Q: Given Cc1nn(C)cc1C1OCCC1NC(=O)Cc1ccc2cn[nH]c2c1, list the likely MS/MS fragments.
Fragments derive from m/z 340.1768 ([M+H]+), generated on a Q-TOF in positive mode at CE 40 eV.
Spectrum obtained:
m/z 131.061 (I=100) "C8H7N2+"
m/z 182.129 (I=54) "C9H16N3O+"
m/z 164.119 (I=45) "C9H14N3+"
m/z 159.056 (I=33) "C9H7N2O+"
m/z 152.119 (I=28) "C8H14N3+"
m/z 109.077 (I=20) "C6H9N2+"
m/z 123.093 (I=14) "C7H11N2+"
m/z 86.061 (I=12) "C4H8NO+"
m/z 147.092 (I=11) "C9H11N2+"
m/z 137.072 (I=10) "C7H9N2O+"
m/z 135.093 (I=10) "C8H11N2+"
m/z 97.077 (I=7) "C5H9N2+"
